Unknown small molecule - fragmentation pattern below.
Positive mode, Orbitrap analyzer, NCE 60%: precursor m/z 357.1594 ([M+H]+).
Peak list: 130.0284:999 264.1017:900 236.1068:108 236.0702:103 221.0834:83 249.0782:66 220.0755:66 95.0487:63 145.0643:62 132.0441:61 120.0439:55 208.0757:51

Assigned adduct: [M+H]+. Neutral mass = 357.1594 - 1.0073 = 356.1521 Da.
At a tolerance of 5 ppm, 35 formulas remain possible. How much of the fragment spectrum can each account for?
C13H18F2N8O2 +0.1 ppm, 100%
C23H20N2O2 -1.0 ppm, 100%
C20H21FN2O3 -4.2 ppm, 100%
Rather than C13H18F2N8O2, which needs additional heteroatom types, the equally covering C23H20N2O2 is selected (-1.0 ppm, RDBE 15).
Which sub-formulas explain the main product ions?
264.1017 C17H14NO2+, loss of C6H7N
249.0782 C16H11NO2+, loss of C7H10N
236.1068 C16H14NO+, loss of C7H7NO
236.0702 C15H10NO2+, loss of C8H11N
221.0834 C15H11NO+, loss of C8H10NO
220.0755 C15H10NO+, loss of C8H11NO
130.0284 C8H4NO+, loss of C15H17NO
Compound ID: 2-(2-methyl-2,3-dihydro-1-benzofuran-5-yl)-3-phenyl-2,3-dihydro-4(1H)-quinazolinone; molecular formula C23H20N2O2; SMILES CC1Cc2cc(C3Nc4ccccc4C(=O)N3c3ccccc3)ccc2O1
